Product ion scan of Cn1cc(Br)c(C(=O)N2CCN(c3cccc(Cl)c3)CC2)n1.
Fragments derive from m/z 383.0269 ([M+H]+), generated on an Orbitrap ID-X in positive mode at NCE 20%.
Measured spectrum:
# strong (over 30%)
383.026 [C15H17BrClN4O+]; 186.950 [C5H4BrN2O+]
# medium (5 to 30%)
229.992 [C7H9BrN3O+]; 339.984 [C13H12BrClN3O+]; 195.068 [C10H12ClN2+]
# weak (up to 5%)
256.008 [C9H11BrN3O+]
